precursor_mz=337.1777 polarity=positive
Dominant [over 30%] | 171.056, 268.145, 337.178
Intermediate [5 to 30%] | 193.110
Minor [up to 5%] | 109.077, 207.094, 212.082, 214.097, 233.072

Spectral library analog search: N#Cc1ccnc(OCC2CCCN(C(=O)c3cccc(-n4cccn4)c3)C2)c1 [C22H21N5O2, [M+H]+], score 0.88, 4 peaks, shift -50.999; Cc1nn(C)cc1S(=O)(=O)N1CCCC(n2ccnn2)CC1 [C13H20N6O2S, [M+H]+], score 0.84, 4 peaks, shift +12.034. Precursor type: [M+H]+. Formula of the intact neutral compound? C18H20N6O. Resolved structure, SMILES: O=C(c1ccnn1-c1ccccc1)N1CCCC(Cn2cncn2)C1. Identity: 1-(1-phenyl-1H-pyrazole-5-carbonyl)-3-[(1H-1,2,4-triazol-1-yl)methyl]piperidine. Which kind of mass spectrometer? Bruker timsTOF Pro 2. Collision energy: 20 eV. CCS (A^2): 176.4.
